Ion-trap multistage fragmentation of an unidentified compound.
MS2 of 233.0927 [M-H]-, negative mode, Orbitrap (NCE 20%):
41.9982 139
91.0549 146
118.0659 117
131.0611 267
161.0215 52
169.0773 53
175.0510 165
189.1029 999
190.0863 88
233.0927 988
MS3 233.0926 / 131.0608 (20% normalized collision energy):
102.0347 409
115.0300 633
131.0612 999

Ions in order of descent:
C12H13N2O3-, minus C4H6O3 gives C8H7N2-
1. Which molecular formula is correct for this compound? C12H14N2O3
2. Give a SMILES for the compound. O=C(O)CN1CCC(c2ccccc2)NC1=O
